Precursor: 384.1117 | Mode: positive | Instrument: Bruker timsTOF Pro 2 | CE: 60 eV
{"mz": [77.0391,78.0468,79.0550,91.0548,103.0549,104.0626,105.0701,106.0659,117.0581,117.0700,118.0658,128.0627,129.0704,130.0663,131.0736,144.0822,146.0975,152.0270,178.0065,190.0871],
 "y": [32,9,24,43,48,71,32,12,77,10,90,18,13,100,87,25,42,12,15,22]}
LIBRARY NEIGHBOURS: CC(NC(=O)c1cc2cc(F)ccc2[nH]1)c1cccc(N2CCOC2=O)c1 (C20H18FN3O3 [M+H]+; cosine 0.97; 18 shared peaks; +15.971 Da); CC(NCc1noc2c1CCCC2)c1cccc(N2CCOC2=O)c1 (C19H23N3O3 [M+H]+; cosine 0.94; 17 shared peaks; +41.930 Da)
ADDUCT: [M+H]+
FORMULA: C20H18ClN3O3
FRAGMENTS: 146.0975 C10H12N+; 131.0736 C9H9N+; 130.0663 C9H8N+; 118.0658 C8H8N+; 117.0581 C8H7N+; 104.0626 C8H8+; 103.0549 C8H7+; 91.0548 C7H7+
SMILES: CC(NC(=O)c1cc2cc(Cl)ccc2[nH]1)c1cccc(N2CCOC2=O)c1
